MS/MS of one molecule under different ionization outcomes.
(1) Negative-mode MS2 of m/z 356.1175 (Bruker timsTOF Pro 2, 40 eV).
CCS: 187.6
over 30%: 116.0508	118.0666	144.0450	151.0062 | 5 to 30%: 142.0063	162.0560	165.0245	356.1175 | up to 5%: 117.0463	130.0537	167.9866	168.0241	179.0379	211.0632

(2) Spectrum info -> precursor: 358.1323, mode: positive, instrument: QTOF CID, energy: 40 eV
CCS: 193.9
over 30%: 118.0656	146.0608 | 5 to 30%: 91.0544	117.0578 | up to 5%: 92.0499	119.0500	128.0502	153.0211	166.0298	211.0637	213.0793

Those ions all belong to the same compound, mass 357.1248 from 356.1175 as [M-H]-, 357.1250 from 358.1323 as [M+H]+.
Based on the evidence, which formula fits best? C19H20ClN3O2
Assign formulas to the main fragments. from the [M-H]- precursor, 165.0245 C8H6ClN2-, 151.0062 C7H4ClN2-, 144.0450 C9H6NO-, 118.0666 C8H8N-, 116.0508 C8H6N-
Resolved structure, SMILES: c1ncccc1C1CC1C(=O)Nc1cccc(Cl)c1N1CCOCC1
